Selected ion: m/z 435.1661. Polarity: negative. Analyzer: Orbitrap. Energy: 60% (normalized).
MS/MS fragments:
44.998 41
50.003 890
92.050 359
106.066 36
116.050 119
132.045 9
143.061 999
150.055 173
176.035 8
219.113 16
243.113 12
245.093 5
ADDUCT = [M+HCOO]-
PRECURSOR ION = C23H23N4O5-
FRAGMENTS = 143.061 C9H7N2-; 116.050 C8H6N-; 106.066 C7H8N-; 50.003 C3N-
FORMULA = C22H22N4O3
SMILES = Cc1c(NC(=O)c2cnn(-c3ccccc3)c2)cccc1C(=O)N1CCOCC1
